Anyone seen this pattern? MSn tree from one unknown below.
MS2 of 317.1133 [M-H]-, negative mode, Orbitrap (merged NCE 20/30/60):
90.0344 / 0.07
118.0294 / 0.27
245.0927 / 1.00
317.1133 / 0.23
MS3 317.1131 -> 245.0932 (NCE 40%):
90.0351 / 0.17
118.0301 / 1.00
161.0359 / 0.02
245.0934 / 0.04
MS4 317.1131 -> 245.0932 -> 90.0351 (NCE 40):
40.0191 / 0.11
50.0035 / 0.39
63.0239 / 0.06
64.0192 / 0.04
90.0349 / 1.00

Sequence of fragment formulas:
C16H17N2O5- -(C3H4O2)-> C13H13N2O3- -(C7H9NO3)-> C6H4N-
1. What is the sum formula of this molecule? C16H18N2O5
2. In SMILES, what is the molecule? C(CC(=O)O)N(C(=O)c1nccc2occc12)C1CCOCC1
